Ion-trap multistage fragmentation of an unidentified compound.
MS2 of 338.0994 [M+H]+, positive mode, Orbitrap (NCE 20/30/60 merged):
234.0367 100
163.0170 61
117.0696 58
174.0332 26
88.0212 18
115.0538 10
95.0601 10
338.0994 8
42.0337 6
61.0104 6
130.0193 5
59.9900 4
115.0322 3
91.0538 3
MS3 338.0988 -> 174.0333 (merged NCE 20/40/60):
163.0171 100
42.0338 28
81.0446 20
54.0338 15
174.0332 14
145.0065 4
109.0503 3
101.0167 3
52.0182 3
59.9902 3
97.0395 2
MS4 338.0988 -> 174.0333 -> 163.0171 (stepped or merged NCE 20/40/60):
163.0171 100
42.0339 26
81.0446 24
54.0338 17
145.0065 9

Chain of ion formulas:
C15H20N3O2S2+ -(C10H12S)-> C5H8N3O2S+
FORMULA	C15H19N3O2S2
SMILES	S1CCN(S(=O)(=O)c2cn(C)cn2)CCC1c1ccccc1
